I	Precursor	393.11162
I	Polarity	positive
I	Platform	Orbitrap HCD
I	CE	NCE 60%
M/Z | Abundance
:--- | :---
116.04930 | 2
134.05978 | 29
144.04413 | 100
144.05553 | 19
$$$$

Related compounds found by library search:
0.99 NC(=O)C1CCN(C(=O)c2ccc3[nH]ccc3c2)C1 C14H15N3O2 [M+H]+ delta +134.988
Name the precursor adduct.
[M+H]+
Predicted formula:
C21H17ClN4O2
Write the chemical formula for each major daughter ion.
144.04413 C9H6NO+
Functional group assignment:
amide; benzene ring; indole; pyrrolidine; aryl chloride
Q: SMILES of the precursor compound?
O=C(c1cccc2[nH]ccc12)N1CCCC1c1nc(-c2cccc(Cl)c2)no1
Compound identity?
4-{2-[3-(3-CHLOROPHENYL)-1,2,4-OXADIAZOL-5-YL]PYRROLIDINE-1-CARBONYL}-1H-INDOLE
